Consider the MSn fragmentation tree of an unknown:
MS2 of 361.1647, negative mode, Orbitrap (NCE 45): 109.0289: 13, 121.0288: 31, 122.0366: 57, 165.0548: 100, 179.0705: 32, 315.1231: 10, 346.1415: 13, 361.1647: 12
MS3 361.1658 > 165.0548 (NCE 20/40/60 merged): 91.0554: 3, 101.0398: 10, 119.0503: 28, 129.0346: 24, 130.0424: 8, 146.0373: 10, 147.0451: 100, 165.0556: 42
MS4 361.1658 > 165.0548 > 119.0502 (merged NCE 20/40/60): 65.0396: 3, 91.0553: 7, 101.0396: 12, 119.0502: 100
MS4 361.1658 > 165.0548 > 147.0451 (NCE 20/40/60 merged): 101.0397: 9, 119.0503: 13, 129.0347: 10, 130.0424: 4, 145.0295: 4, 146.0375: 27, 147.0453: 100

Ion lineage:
C20H25O6- -(C11H16O3)-> C9H9O3- -(CH2O2)-> C8H7O-
C20H25O6- -(C11H16O3)-> C9H9O3- -(H2O)-> C9H7O2-
1. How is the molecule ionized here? [M-H]-
2. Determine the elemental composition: C20H26O6
3. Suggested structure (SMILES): COc1cc(CC(CO)C(CO)Cc2ccc(O)c(OC)c2)ccc1O
4. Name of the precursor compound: Secoisolariciresinol
5. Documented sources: Vitis vinifera, Taxus wallichiana, Solanum lycopersicum, Rubia yunnanensis, among others
